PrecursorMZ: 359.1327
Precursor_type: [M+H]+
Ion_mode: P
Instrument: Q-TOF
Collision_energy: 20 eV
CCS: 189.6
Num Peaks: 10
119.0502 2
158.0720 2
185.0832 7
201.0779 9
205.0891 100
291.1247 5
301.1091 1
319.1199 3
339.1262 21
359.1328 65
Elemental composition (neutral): C18H16F2N4O2
Proposed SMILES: Cc1nc(-c2cccc(NC(=O)Cc3ccccc3OC(F)F)c2)n[nH]1
